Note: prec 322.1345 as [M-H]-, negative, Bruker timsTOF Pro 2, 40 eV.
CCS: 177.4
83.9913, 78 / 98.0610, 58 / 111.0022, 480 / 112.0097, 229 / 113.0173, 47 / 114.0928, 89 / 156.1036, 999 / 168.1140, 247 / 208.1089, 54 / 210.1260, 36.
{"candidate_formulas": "C14H21N5O2S (+0.6 ppm), C12H23FN3O4P (+2.3 ppm), C7H21F3N7O2P (-8.9 ppm); 35 CHNOPSFCl formulas within 10 ppm", "formula": "C14H21N5O2S", "fragments": "156.1036 C8H14NO2-; 114.0928 C6H12NO-; 98.0610 C5H8NO-", "name": "1-(2,6-dimethylmorpholin-4-yl)-3-({6-methylimidazo[2,1-b][1,3,4]thiadiazol-2-yl}amino)propan-1-one", "smiles": "Cc1cn2nc(NCCC(=O)N3CC(C)OC(C)C3)sc2n1"}
